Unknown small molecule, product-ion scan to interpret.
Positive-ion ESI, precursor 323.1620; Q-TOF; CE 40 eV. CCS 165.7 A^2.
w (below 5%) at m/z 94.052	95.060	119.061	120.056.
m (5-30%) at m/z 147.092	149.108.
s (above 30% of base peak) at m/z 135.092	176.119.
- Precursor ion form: [M+H]+
- Give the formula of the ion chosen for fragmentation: C17H19N6O+
- Assign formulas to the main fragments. 176.119 C10H14N3+; 147.092 C9H11N2+; 135.092 C8H11N2+
- Neutral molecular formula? C17H18N6O
- Degree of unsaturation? 12
- Compound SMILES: c1ccc(-c2noc(CN3CCc4c(ncn4C4CC4)C3)n2)nc1
